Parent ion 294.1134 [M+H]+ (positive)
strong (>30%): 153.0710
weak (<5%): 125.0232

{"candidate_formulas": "C15H16FNO4 (-0.7 ppm), C9H17FN5O3P (+2.8 ppm), C9H20N5O2PS (-4.8 ppm); 16 CHNOPSFCl formulas within 5 ppm", "formula": "C15H16FNO4", "fragments": "153.0710 C9H10FO+; 125.0232 C6H5O3+", "rdbe": "8", "name": "5-({[1-(3-fluoro-4-methoxyphenyl)ethyl]amino}methyl)furan-2-carboxylic acid", "smiles": "COc1ccc(C(C)NCc2ccc(C(=O)O)o2)cc1F", "instrument": "Orbitrap ID-X", "collision_energy": "NCE 15%"}
